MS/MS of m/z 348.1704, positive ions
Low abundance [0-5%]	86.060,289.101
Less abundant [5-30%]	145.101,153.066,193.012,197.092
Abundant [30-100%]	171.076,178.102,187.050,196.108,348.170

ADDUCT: [M+H]+
FORMULA: C18H22FN3O3
FRAGMENTS: 197.092 C9H13N2O3+, 196.108 C9H14N3O2+, 187.050 C10H7N2O2+, 178.102 C11H13FN+, 153.066 C7H9N2O2+, 145.101 C11H13+, 86.060 C4H8NO+
SMILES: COCCn1ccc(C(=O)N2CCOC(c3cccc(F)c3)C2C)n1
INSTRUMENT: Orbitrap ID-X
COLLISION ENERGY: 20% (normalized)
